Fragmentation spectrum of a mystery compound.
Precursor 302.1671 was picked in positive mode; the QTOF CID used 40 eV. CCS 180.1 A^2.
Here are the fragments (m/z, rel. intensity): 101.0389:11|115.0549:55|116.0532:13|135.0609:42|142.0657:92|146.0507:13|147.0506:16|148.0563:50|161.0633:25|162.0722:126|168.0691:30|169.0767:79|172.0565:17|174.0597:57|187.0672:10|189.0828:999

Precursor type [M+H]+; M(neutral) = 302.1671 - 1.0073 = 301.1598 Da.
There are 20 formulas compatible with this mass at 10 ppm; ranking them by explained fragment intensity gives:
C17H20FN3O +2.6 ppm, 97%
C10H17F2N9 +7.7 ppm, 92%
C7H18F3N9O +3.9 ppm, 91%
Fragment-based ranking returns C17H20FN3O; error = +2.6 ppm, RDBE = 9.
MS2 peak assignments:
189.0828 C11H10FN2+, loss of C6H11NO
174.0597 C10H7FN2+, loss of C7H14NO
162.0722 C10H9FN+, loss of C7H12N2O
148.0563 C9H7FN+, loss of C8H14N2O
Assign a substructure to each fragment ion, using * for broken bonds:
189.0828 *C(C)c1ccc(-n2cccn2)c(F)c1
174.0597 *C(*)c1ccc(-n2cccn2)c(F)c1
Pretty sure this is N-[(1S)-1-[3-fluoro-4-(1H-pyrazol-1-yl)phenyl]ethyl]-1-methylcyclobutane-1-carboxamide, C17H20FN3O, SMILES CC(NC(=O)C1(C)CCC1)c1ccc(-n2cccn2)c(F)c1.
